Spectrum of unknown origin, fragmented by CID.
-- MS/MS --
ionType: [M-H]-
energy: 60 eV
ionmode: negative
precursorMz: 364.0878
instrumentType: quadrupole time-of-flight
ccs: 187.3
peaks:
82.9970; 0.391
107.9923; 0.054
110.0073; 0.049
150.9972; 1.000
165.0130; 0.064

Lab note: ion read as [M-H]-, so M = 364.0878 + 1.0073 = 365.0951 Da.
Taking C18H15N5O2S from the 115 candidates at 10 ppm (+1.2 ppm error, RDBE 14).
Here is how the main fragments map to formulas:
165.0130 C7H5N2OS-, loss of C11H9N3O
150.9972 C6H3N2OS-, loss of C12H11N3O
Substructures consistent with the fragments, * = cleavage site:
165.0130 *Cn1cnc2sccc2c1=O
150.9972 *n1cnc2sccc2c1=O
Thus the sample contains 2-{4-oxo-3H,4H-thieno[2,3-d]pyrimidin-3-yl}-N-[(1-phenyl-1H-pyrazol-4-yl)methyl]acetamide (C18H15N5O2S), drawn as O=C(Cn1cnc2sccc2c1=O)NCc1cnn(-c2ccccc2)c1.
Other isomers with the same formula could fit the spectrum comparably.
